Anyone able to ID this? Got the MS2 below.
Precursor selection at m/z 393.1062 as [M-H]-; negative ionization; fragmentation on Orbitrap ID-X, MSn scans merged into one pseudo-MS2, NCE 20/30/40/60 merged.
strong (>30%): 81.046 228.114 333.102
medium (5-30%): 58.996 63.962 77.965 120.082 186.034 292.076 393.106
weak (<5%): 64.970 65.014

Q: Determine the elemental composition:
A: C17H22N4O3S2
Q: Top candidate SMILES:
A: Cc1cc(C)cc(NC(=O)c2cn(C)nc2S(=O)(=O)N2CCSCC2)c1
Q: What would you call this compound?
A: N-(3,5-DIMETHYLPHENYL)-1-METHYL-3-(THIOMORPHOLINE-4-SULFONYL)-1H-PYRAZOLE-4-CARBOXAMIDE
